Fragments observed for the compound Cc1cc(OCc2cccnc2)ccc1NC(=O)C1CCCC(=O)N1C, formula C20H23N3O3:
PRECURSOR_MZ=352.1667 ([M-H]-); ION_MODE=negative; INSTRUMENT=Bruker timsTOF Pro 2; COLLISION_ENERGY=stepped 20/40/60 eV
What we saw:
92.0500:7 (C6H6N-),120.0458:23 (C7H6NO-),148.0406:100 (C8H6NO2-),260.1172:65
352.1671:4 (C20H22N3O3-)
